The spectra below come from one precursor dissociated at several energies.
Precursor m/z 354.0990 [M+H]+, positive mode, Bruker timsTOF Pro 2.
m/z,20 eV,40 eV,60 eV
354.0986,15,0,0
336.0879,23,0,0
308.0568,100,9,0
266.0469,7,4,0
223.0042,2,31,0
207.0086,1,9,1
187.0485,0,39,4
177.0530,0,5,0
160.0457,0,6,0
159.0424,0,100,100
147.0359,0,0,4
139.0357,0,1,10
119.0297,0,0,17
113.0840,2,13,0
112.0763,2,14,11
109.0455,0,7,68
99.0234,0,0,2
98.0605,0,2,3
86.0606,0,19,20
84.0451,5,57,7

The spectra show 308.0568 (C12H13F3NO3S+) as the strongest signal at low energy, with 159.0424 (C8H6F3+) taking its place at high energy.
fragments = 336.0879 C14H17F3NO3S+, 308.0568 C12H13F3NO3S+, 223.0042 C8H6F3O2S+, 159.0424 C8H6F3+, 119.0297 C8H4F+, 113.0840 C6H11NO+, 112.0763 C6H10NO+, 86.0606 C4H8NO+
formula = C14H18F3NO4S
smiles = Cc1ccc(S(=O)(=O)N2CCOCC2CCO)cc1C(F)(F)F
